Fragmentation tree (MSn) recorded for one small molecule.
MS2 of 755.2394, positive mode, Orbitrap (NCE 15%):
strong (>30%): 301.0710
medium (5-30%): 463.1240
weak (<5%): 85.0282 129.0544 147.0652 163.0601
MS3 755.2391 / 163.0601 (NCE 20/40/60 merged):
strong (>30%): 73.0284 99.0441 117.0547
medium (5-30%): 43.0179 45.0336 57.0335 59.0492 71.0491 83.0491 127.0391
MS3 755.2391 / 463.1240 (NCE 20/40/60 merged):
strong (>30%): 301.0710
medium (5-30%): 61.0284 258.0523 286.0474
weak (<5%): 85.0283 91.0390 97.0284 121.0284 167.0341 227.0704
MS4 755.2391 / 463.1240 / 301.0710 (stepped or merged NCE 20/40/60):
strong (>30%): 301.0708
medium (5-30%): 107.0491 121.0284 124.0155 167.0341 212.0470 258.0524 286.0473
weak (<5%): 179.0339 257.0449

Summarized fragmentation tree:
C34H43O19+, minus C28H32O14 gives C6H11O5+
C34H43O19+, minus C12H20O8 gives C22H23O11+, minus C6H10O5 gives C16H13O6+
So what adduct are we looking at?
[M+H]+
Molecular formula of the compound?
C34H42O19
Ontology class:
Flavonoids / Flavonoid glycosides
Biosynthetic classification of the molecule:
Shikimates and Phenylpropanoids / Flavonoids / Flavonols
SMILES:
c1(OC)cc(O)c2c(=O)c(OC3OC(COC4OC(C)C(O)C(OC5OC(C)C(O)C(O)C5O)C4O)C(O)C(O)C3O)c(-c3ccc(O)cc3)oc2c1
Putative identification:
Catharticin
